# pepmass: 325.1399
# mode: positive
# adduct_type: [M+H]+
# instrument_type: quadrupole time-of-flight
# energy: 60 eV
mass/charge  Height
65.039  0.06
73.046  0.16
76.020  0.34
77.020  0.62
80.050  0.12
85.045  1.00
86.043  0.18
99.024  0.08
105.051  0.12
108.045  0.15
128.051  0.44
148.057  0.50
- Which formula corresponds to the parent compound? C13H22F2N2O3S
- Molecular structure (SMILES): CC(CS(C)(=O)=O)N(C(=O)N1CCC(F)(F)CC1)C1CC1
- Record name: N-cyclopropyl-4,4-difluoro-N-(1-methanesulfonylpropan-2-yl)piperidine-1-carboxamide
